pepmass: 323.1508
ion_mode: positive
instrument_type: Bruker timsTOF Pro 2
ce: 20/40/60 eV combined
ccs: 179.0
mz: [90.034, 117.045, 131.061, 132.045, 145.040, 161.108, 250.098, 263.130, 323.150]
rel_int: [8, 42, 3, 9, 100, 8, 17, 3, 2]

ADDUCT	[M+H]+
CANDIDATE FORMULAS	C13H21F3N4S (-1.2 ppm), C18H18N4O2 (+1.7 ppm), C15H24F2O3S (+6.5 ppm), C14H24ClFN2O3 (-7.5 ppm), C12H22F4O5 (+9.9 ppm); 39 CHNOPSFCl formulas within 10 ppm
FORMULA	C18H18N4O2
FRAGMENTS	250.098 C15H12N3O+; 145.040 C8H5N2O+; 117.045 C7H5N2+
GROUPS	amide; benzene ring; imidazole
SMILES	CC(=O)N(C)Cc1ccccc1NC(=O)c1ccc2[nH]cnc2c1
